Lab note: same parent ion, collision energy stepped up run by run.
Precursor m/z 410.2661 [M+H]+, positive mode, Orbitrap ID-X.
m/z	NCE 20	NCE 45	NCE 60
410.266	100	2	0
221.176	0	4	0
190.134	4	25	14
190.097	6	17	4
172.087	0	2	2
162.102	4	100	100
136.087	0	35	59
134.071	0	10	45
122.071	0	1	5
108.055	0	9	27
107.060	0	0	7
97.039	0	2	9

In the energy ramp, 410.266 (C22H32N7O+) starts as the base peak and 162.102 (C9H12N3+) ends as it.
1. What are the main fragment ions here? 190.134 C11H16N3+, 190.097 C10H12N3O+, 162.102 C9H12N3+, 136.087 C7H10N3+, 134.071 C7H8N3+, 108.055 C5H6N3+
2. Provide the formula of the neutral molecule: C22H31N7O
3. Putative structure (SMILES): Cc1cc(N2CCC(N(C)C(=O)C3CCCN(c4ncccn4)C3)CC2)nc(C)n1
